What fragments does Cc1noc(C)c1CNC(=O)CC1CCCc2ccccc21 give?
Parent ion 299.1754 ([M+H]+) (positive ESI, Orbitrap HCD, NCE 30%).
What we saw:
mz,RelativeIntensity,assignment
68.0492,0.22,C4H6N+
98.0597,0.85,C5H8NO+
110.0598,0.62,C6H8NO+
131.0853,1.00,C10H11+
145.1010,0.03,C11H13+
173.0962,0.17,C12H13O+
190.1228,0.04,C12H16NO+
202.1229,0.02,C13H16NO+
